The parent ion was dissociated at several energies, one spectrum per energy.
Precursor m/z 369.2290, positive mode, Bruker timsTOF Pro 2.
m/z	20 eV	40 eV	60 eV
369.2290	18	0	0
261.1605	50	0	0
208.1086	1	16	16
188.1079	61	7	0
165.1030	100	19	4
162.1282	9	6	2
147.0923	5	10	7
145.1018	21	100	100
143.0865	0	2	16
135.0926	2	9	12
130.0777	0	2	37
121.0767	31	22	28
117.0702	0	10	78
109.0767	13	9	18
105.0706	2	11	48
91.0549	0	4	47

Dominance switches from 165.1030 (C9H13N2O+) to 145.1018 (C11H13+) across the collision energy range.
Adduct	[M+H]+
Formula	C21H28N4O2
Smiles	CCC1Cc2ccccc2CN1C(=O)NC1CCOC(c2ccnn2C)C1
